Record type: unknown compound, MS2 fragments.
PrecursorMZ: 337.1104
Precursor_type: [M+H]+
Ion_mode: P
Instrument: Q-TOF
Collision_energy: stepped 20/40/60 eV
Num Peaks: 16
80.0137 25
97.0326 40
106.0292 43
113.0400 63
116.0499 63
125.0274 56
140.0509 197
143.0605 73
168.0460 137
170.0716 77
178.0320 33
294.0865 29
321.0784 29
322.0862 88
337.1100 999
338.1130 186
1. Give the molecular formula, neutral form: C18H13FN4O2
2. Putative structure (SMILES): COc1cc2c(Oc3ccc(-n4cccn4)cc3)ncnc2cc1F
3. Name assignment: 7-fluoro-6-methoxy-4-[4-(1H-pyrazol-1-yl)phenoxy]quinazoline
